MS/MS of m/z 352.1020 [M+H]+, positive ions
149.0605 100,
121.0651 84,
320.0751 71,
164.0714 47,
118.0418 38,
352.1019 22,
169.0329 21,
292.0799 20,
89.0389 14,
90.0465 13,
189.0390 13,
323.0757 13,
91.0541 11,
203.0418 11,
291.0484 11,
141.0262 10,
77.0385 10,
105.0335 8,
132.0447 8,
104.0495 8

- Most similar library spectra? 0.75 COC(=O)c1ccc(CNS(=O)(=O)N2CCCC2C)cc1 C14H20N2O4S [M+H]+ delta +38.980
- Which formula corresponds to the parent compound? C15H12F3N5O2
- Substructures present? ester, methoxy, benzene ring, trifluoromethyl
- Name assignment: methyl 4-({[3-(trifluoromethyl)-[1,2,4]triazolo[4,3-b]pyridazin-6-yl]amino}methyl)benzoate
- Please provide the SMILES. COC(=O)c1ccc(CNc2ccc3nnc(C(F)(F)F)n3n2)cc1
- Which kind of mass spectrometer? Bruker timsTOF Pro 2
- CE: 40 eV
- Collision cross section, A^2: 184.4
